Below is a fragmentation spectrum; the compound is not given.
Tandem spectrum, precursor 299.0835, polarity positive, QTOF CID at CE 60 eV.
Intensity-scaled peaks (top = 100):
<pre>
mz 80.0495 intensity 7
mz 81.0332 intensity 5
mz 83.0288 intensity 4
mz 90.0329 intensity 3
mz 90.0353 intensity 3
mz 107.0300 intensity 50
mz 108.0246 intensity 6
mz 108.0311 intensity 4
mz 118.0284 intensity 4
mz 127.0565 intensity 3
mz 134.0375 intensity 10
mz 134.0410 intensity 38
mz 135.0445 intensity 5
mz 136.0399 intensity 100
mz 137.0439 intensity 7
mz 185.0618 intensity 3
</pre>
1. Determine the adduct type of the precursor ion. [M+H]+
2. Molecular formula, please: C16H11FN2O3
3. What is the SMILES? N#Cc1ccc(F)cc1COc1cccc2c1NC(=O)CO2
